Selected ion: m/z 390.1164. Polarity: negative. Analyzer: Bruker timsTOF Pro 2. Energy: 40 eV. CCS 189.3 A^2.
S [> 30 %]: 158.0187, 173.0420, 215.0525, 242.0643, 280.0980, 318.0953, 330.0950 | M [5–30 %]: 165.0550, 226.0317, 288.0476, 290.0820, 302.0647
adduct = [M-H]-
neutral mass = 391.1231
precursor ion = C20H18F2NO5-
fragments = 330.0950 C18H14F2NO3-, 318.0953 C17H14F2NO3-, 290.0820 C18H12NO3-, 280.0980 C17H14NO3-, 242.0643 C11H10F2NO3-, 226.0317 C10H6F2NO3-, 173.0420 C8H7F2O2-, 158.0187 C7H4F2O2-
formula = C20H19F2NO5
rdbe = 11
groups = carboxylic acid, amide, methoxy, benzene ring, pyrrolidine
smiles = COc1cc(C(=O)N2C(C(=O)O)CCC2c2ccccc2)ccc1OC(F)F
